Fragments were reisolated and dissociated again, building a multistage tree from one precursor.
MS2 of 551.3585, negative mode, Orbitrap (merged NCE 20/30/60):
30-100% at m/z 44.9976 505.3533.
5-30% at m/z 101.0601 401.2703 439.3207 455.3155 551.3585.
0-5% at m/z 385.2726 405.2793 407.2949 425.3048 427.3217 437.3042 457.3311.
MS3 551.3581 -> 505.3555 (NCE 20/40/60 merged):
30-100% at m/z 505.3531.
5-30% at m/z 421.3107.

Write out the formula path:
C31H51O8- -(CH2O2)-> C30H49O6-
Question: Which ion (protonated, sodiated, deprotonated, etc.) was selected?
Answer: [M+HCOO]-
Question: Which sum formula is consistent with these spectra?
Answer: C30H50O6
Question: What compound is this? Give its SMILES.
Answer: CC1(C)CC2C3=CCC4C5(C)CCC(O)C(C)(CO)C5CCC4(C)C3(C)CC(O)C2(CO)C(O)C1O
Question: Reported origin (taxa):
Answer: Gymnema sylvestre, Camellia sasanqua, Camellia oleifera, Aesculus indica, among others
